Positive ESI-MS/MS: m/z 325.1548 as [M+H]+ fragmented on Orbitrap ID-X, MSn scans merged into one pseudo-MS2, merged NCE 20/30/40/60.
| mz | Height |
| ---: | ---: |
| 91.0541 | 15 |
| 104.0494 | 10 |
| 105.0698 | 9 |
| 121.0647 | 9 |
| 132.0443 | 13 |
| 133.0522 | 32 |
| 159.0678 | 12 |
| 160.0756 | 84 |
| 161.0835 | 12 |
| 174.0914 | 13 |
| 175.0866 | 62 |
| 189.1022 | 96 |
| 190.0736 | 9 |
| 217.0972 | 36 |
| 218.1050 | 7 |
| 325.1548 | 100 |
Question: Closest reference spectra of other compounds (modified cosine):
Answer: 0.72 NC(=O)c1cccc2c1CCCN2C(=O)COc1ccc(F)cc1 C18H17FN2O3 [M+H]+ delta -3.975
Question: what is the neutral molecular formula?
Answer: C19H20N2O3
Question: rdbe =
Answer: 11
Question: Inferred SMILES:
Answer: Cc1ccc(OCC(=O)NN=C2CCOc3c(C)cccc32)cc1
